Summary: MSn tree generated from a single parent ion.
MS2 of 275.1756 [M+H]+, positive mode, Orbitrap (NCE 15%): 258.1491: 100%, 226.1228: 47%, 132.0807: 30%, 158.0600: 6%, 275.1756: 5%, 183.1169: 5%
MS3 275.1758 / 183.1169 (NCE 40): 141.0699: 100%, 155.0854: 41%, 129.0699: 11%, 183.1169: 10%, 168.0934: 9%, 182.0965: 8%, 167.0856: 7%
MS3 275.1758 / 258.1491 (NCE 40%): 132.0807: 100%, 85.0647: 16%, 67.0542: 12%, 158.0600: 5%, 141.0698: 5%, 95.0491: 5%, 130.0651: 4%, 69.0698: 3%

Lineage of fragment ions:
C16H23N2O2+, minus H3N gives C16H20NO2+
formula: C16H22N2O2
smiles: C(=O)(CC1(OC)CCC1)NC1Cc2ccccc2C1N
name: N-[(1R,2R)-1-amino-2,3-dihydro-1H-inden-2-yl]-2-(1-methoxycyclobutyl)acetamide
